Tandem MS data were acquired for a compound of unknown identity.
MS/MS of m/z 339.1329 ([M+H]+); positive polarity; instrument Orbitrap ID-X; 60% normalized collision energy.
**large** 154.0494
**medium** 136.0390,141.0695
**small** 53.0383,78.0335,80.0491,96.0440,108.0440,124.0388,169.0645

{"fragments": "169.0645 C12H9O+, 154.0494 C7H8NO3+, 141.0695 C11H9+, 136.0390 C7H6NO2+, 80.0491 C5H6N+", "formula": "C19H18N2O4", "smiles": "Cn1cccc(C(=O)N2CCC3(CC2)OC(=O)c2ccccc23)c1=O"}
